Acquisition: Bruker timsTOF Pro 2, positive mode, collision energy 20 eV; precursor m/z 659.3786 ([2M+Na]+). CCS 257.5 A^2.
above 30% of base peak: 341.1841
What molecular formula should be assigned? C18H26N2O3. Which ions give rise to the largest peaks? 341.1841 C18H26N2NaO3+. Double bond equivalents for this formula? 7.
